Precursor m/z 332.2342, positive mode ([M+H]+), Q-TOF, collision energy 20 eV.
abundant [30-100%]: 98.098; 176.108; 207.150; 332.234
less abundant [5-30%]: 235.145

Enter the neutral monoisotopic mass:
331.2260
From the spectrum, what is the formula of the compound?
C19H29N3O2
Annotate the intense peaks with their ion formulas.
235.145 C13H19N2O2+; 207.150 C12H19N2O+; 176.108 C11H14NO+; 98.098 C6H12N+
What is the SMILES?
C1CN(c2ccccc2CN(C)C(=O)C2(C)CCCCN2)CCO1
